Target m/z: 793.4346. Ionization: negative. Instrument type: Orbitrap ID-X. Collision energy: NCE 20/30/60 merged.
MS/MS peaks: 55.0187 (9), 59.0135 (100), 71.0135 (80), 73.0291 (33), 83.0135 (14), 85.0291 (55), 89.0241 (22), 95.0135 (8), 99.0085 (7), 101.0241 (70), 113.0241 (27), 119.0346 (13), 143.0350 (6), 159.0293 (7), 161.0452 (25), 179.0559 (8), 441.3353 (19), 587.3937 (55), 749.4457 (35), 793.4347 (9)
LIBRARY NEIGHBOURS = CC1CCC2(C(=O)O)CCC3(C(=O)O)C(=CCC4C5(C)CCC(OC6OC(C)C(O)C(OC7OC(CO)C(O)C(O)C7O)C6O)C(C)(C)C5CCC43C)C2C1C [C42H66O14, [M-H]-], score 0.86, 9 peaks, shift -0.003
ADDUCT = [M-H]-
NEUTRAL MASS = 794.4453
FORMULA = C42H66O14
CLASS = Lipids and lipid-like molecules > Prenol lipids > Terpene glycosides
NP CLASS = Terpenoids / Triterpenoids
GROUPS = carboxylic acid, alcohol, glycoside
SMILES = CC1CCC2(C(=O)O)CCC3(C(=O)O)C(=CCC4C5(C)CCC(OC6OC(C)C(OC7OC(CO)C(O)C(O)C7O)C(O)C6O)C(C)(C)C5CCC43C)C2C1C
MAIN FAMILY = Rubiaceae
